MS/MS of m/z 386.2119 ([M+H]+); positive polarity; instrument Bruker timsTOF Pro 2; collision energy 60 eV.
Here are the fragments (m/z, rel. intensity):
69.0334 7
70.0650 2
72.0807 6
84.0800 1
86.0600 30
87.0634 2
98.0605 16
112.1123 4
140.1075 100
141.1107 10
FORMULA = C18H31N3O4S
NAME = 1-{3-methyl-1-oxo-1-[4-(pyrrolidine-1-sulfonyl)piperidin-1-yl]butan-2-yl}pyrrolidin-2-one
SMILES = CC(C)C(C(=O)N1CCC(S(=O)(=O)N2CCCC2)CC1)N1CCCC1=O
